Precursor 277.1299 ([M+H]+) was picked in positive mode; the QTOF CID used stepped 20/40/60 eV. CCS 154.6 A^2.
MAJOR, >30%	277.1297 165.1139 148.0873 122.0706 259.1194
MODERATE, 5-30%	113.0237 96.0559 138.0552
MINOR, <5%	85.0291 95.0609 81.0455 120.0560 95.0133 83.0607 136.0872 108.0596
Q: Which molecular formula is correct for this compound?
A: C13H16N4O3
Q: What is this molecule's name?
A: 2-[4-(pyridazin-3-yl)piperazine-1-carbonyl]cyclopropane-1-carboxylic acid
Q: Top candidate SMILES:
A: O=C(O)C1CC1C(=O)N1CCN(c2cccnn2)CC1
